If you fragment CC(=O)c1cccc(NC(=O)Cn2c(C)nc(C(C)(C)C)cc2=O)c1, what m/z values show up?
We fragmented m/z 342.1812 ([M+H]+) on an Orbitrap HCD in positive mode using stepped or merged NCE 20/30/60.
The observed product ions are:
(207.1130, 1000), (342.1813, 888), (179.1178, 658), (167.1177, 296), (55.0176, 144), (148.0754, 82), (164.0941, 56), (134.0597, 56), (126.0910, 40), (109.0644, 40), (43.0177, 30), (96.0440, 23)
